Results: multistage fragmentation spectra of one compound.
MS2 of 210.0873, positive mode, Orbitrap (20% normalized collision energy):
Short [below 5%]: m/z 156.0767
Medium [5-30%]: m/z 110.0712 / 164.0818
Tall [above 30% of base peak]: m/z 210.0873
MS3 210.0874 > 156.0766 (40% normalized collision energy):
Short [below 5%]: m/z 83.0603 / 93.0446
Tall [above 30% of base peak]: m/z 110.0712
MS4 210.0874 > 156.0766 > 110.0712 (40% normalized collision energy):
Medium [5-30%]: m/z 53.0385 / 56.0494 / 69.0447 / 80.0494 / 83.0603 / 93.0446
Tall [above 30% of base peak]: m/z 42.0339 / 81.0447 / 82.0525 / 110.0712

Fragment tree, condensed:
C9H12N3O3+ -(C3H2O)-> C6H10N3O2+ -(CH2O2)-> C5H8N3+
Q: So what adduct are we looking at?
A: [M+H]+
Q: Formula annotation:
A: C9H11N3O3
Q: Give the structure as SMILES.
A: Cc1cc2n(n1)CCC(=O)N2CC(=O)O
Q: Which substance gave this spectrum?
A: 2-{2-methyl-5-oxo-4H,5H,6H,7H-pyrazolo[1,5-a]pyrimidin-4-yl}acetic acid
